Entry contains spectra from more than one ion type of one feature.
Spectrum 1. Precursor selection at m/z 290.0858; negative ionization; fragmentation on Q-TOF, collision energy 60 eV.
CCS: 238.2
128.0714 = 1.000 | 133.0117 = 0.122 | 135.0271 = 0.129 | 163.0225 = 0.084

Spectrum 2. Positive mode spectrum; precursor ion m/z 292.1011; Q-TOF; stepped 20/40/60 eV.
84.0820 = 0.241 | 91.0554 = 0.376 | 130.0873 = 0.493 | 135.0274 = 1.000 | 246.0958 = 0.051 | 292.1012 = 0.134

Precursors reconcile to 291.0931 from 290.0858 as [M-H]-; 291.0938 from 292.1011 as [M+H]+.
FORMULA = C15H17NO3S
FRAGMENTS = from the [M+H]+ precursor, 246.0958 C14H16NOS+; 135.0274 C8H7S+; 130.0873 C6H12NO2+; 91.0554 C7H7+; 84.0820 C5H10N+
SMILES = O=C(O)C1CCCCN1C(=O)C1CSc2ccccc21
